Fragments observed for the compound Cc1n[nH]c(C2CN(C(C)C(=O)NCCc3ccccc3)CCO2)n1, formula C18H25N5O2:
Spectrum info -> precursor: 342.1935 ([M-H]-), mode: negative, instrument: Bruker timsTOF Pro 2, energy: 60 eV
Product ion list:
96.0563 100 C4H6N3-
108.0564 71 C5H6N3-
95.0487 60
82.0408 44 C3H4N3-
137.0832 37
121.0513 34
120.0440 32
167.0944 27 C7H11N4O-
122.0617 25 C7H8NO-
124.0520 24 C5H6N3O-
135.0672 22
149.0851 12 C7H9N4-
Collision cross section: 182.3
